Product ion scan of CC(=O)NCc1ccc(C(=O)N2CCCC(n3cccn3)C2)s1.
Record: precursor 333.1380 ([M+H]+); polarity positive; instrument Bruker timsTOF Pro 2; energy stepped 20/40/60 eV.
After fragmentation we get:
peak 78.034 12
peak 97.011 4
peak 110.991 7
peak 112.022 53
peak 140.017 3
peak 154.034 3
peak 178.069 2
peak 178.098 17
peak 182.028 100
peak 194.064 3
peak 206.066 4
peak 262.102 7
peak 265.101 18
peak 274.102 19
peak 333.138 45
Collision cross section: 179.0
